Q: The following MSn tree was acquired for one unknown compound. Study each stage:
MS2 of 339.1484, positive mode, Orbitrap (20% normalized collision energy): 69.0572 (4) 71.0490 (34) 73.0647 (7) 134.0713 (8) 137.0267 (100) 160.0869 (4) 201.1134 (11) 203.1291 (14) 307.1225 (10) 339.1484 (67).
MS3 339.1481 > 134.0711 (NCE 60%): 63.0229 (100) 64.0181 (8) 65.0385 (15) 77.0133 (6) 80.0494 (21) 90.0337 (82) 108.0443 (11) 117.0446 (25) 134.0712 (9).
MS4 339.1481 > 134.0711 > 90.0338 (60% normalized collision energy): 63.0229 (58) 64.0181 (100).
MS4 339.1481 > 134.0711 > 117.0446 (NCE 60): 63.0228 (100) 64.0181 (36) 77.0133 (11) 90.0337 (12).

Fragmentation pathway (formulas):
C15H23N4O3S+ -(C8H15NO3S)-> C7H8N3+ -(CH4N2)-> C6H4N+
C15H23N4O3S+ -(C8H15NO3S)-> C7H8N3+ -(H3N)-> C7H5N2+
Q: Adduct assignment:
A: [M+H]+
Q: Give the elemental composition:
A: C15H22N4O3S
Q: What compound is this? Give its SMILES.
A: N1(S(=O)(=O)CCCOC)CCN(c2nccc(C)c2C#N)CC1
